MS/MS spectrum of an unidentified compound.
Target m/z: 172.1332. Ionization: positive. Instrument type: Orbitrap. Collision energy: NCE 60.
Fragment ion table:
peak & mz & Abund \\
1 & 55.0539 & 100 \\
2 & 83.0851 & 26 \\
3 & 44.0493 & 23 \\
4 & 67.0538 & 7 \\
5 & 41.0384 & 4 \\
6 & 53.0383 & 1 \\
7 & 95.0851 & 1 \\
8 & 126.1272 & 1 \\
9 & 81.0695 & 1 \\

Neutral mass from [M+H]+: 172.1332 - 1.0073 = 171.1259 Da.
Single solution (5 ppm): C9H17NO2, 0.0 ppm, RDBE 2.
Going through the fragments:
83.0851 C6H11+, loss of C3H7NO2
67.0538 C5H7+, loss of C4H11NO2
55.0539 C4H7+, loss of C5H11NO2
44.0493 C2H6N+, loss of C7H12O2
41.0384 C3H5+, loss of C6H13NO2
These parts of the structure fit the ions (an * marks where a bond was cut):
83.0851 *C1CCCCC1
67.0538 *CCCCC*
Hence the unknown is NC(CC1CCCCC1)C(=O)O, corresponding to C9H17NO2.
